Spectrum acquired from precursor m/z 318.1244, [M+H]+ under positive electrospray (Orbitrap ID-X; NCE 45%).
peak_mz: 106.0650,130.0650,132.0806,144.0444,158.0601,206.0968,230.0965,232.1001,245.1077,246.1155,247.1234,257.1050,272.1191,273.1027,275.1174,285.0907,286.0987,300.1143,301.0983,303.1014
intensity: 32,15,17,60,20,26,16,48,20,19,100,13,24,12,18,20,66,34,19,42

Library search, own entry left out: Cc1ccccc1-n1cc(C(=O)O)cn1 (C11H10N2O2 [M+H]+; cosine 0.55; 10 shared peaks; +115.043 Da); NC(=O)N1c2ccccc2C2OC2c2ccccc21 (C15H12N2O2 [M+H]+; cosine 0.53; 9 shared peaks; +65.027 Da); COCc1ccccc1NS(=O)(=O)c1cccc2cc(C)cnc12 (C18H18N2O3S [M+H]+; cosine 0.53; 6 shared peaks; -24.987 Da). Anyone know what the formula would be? C19H15N3O2. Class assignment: Organoheterocyclic compounds > Indoles and derivatives > N-alkylindoles. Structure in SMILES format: Cn1cc(C2=C(c3cccc(N)c3)C(=O)NC2=O)c2ccccc21. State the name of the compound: CP21R7.
